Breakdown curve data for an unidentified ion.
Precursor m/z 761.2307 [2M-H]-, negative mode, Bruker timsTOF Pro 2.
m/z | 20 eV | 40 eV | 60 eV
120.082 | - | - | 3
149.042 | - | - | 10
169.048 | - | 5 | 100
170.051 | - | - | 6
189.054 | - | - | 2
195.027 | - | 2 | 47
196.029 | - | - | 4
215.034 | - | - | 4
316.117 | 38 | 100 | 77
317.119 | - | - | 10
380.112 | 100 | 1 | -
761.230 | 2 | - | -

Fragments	195.027 C10H5F2O2-; 169.048 C9H7F2O-
Formula	C19H18F3NO4
Smiles	CC(C(=O)O)c1cccc(NC(=O)Cc2cccc(OCC(F)(F)F)c2)c1
Name	2-(3-{2-[3-(2,2,2-trifluoroethoxy)phenyl]acetamido}phenyl)propanoic acid
